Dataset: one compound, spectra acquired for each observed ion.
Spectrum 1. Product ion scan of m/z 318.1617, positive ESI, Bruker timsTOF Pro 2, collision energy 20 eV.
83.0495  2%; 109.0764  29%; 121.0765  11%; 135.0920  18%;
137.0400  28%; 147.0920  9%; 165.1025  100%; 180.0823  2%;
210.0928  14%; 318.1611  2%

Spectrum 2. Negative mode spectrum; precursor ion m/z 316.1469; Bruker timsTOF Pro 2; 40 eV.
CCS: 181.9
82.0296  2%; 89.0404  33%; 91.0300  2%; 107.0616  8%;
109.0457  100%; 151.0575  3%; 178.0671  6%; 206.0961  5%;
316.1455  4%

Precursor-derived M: 317.1544 from 318.1617 as [M+H]+; 317.1542 from 316.1469 as [M-H]-.
1. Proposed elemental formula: C17H20FN3O2
2. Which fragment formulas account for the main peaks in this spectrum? from the [M+H]+ precursor, 210.0928 C11H13FNO2+; 165.1025 C9H13N2O+; 137.0400 C8H6FO+; 135.0920 C8H11N2+; 109.0764 C6H9N2+
3. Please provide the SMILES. c1c(C(=O)NC2CCOC(c3cnn(C)c3)C2)ccc(C)c1F
